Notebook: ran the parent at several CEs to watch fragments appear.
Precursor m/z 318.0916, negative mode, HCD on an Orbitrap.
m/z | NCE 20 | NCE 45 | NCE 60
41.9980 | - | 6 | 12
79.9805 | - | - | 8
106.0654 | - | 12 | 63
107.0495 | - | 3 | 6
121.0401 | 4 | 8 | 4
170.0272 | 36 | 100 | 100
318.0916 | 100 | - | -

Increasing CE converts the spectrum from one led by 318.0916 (C15H16N3O3S-) to one led by 170.0272 (C7H8NO2S-).
Q: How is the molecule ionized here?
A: [M-H]-
Q: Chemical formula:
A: C15H17N3O3S
Q: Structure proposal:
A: Cc1ccc(S(=O)(=O)NCCNC(=O)c2ccccn2)cc1
Q: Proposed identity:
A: N-(2-{[(4-methylphenyl)sulfonyl]amino}ethyl)-2-pyridinecarboxamide
